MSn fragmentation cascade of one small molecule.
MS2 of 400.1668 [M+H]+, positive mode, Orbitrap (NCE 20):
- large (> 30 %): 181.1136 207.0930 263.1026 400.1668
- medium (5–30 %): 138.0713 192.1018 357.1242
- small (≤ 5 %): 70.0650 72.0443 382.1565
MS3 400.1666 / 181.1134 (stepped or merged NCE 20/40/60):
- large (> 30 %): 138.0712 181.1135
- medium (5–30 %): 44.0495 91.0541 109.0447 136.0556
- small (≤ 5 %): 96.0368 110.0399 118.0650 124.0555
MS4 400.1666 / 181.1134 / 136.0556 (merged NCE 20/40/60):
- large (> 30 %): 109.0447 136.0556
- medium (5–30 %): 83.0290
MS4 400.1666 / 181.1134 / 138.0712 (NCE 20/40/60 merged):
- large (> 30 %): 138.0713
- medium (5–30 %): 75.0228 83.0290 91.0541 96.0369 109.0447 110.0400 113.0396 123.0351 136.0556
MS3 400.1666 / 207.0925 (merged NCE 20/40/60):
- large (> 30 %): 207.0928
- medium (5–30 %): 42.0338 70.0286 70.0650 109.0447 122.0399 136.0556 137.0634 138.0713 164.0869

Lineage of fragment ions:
C21H23FN3O4+, minus C11H9NO4 gives C10H14FN2+, minus C2H7N gives C8H7FN+
C21H23FN3O4+, minus C11H9NO4 gives C10H14FN2+, minus C2H5N gives C8H9FN+
C21H23FN3O4+, minus C10H11NO3 gives C11H12FN2O+
From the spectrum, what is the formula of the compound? C21H22FN3O4
What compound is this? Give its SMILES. CC1(C)Oc2ccc(NC(=O)C(=O)N3CCN(c4ccc(F)cc4)CC3)cc2O1
